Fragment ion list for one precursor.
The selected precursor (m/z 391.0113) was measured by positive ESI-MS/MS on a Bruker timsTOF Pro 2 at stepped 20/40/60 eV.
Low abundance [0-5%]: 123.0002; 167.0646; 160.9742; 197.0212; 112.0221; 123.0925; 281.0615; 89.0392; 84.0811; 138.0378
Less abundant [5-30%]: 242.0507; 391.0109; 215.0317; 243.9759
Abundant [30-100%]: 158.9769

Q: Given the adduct [M+H]+, what is the neutral mass? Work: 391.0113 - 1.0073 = 390.0040 Da.
Accurate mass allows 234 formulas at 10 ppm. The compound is C15H16Cl2N2O2S2 (+2.6 ppm, 8 rings plus double bonds).
Annotated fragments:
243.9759 C10H8Cl2NS+, loss of C5H9NO2S
167.0646 C8H11N2S+, loss of C7H6Cl2O2S
158.9769 C7H5Cl2+, loss of C8H12N2O2S2
123.0002 C7H4Cl+, loss of C8H13ClN2O2S2
Substructure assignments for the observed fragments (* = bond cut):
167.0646 *N1CCCCC1c1nccs1
158.9769 *Cc1c(Cl)cccc1Cl
We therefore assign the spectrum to O=S(=O)(Cc1c(Cl)cccc1Cl)N1CCCCC1c1nccs1, a compound of formula C15H16Cl2N2O2S2.
